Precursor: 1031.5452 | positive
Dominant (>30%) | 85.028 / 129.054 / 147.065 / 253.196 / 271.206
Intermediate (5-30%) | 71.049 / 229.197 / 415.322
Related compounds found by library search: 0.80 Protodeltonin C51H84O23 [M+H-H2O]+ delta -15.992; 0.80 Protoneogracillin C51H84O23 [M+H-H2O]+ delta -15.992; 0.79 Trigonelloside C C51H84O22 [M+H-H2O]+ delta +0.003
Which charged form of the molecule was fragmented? [M+H]+
Composition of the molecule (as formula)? C51H82O21
Major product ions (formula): 147.065 C6H11O4+, 129.054 C6H9O3+, 85.028 C4H5O2+
Neutral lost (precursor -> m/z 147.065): C45H72O17
Which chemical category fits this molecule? Lipids and lipid-like molecules > Steroids and steroid derivatives > Steroidal glycosides
Biosynthetic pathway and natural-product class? Terpenoids > Steroids
Proposed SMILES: CC1=C(CCC(C)COC2OC(CO)C(O)C(O)C2O)OC2CC3C4CC=C5CC(OC6OC(CO)C(OC7OC(C)C(O)C(O)C7O)C(O)C6OC6OC(C)C(O)C(O)C6O)CCC5(C)C4CCC3(C)C12
Compound: Pseudoprotodioscin
Instrument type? Orbitrap ID-X
Energy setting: NCE 20
